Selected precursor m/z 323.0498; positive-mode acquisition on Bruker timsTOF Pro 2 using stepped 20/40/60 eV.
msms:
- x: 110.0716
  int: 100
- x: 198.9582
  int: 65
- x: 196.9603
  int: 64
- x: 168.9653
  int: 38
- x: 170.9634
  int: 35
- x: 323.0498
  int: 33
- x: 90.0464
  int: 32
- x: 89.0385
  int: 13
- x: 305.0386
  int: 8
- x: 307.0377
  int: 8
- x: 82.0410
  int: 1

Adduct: [M+H]+
Formula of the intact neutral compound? C13H15BrN4O
Interpreted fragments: 196.9603 C8H6BrO+, 168.9653 C7H6Br+, 110.0716 C5H8N3+, 90.0464 C7H6+, 89.0385 C7H5+
What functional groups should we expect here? amide, benzene ring, aryl bromide
Can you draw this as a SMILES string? Cc1cc(Br)ccc1C(=O)NCCc1nncn1C
